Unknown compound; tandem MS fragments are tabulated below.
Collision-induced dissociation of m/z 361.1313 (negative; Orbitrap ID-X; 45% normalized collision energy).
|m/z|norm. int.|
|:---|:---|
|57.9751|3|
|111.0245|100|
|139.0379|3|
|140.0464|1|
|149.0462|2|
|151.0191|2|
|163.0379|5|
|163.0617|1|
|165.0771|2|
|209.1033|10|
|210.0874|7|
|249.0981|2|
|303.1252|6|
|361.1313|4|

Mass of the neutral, [M-H]- basis: 361.1313 + 1.0073 = 362.1386 Da
49 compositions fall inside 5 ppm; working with C17H19FN4O4 (-1.3 ppm; RDBE 10).
Fragment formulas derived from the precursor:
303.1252 C15H16FN4O2-, loss of C2H2O2
209.1033 C9H13N4O2-, loss of C8H5FO2
163.0379 C7H5N3O2-, loss of C10H13FNO2
Substructures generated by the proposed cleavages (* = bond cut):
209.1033 *Nc1cnn(C)c(=O)c1N1CCOCC1
163.0379 *CC(=O)Nc1cnn(C)c(=O)c1*
The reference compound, Cn1ncc(NC(=O)COc2ccc(F)cc2)c(N2CCOCC2)c1=O, has the formula C17H19FN4O4.
